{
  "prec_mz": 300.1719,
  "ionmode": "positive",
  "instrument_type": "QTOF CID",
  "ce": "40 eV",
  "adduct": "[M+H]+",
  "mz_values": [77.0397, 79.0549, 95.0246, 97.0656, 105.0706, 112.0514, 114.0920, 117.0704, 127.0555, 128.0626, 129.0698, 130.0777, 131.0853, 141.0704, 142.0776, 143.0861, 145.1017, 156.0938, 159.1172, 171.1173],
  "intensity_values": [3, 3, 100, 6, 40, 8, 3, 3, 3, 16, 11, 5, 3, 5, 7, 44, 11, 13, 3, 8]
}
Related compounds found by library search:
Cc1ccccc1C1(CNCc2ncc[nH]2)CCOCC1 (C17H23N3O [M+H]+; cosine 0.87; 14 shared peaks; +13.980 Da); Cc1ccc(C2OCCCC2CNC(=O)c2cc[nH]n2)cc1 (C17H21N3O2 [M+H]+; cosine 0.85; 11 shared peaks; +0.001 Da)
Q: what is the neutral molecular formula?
C17H21N3O2
Functional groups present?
amide; benzene ring; pyrazole
What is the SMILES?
Cc1ccccc1C1(CNC(=O)c2cn[nH]c2)CCOCC1
Name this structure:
N-{[4-(2-methylphenyl)oxan-4-yl]methyl}-1H-pyrazole-4-carboxamide
